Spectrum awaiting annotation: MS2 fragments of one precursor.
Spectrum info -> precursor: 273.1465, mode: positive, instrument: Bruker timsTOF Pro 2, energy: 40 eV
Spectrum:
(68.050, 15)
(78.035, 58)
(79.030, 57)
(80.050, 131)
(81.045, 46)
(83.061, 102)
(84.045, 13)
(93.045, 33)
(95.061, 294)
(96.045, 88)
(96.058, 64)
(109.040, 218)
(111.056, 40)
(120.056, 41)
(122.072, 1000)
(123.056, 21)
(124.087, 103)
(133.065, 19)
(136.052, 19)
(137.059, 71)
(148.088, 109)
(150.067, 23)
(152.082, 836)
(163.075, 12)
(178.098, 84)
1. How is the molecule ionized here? [M+H]+
2. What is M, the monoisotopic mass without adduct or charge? 272.1386
3. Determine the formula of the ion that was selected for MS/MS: C13H17N6O+
4. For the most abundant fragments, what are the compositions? 152.082 C7H10N3O+; 122.072 C6H8N3+; 109.040 C5H5N2O+
5. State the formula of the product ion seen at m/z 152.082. C7H10N3O+
6. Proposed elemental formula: C13H16N6O
7. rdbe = 9
8. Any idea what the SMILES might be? COc1ccnc(N2CCN(c3ncccn3)CC2)n1
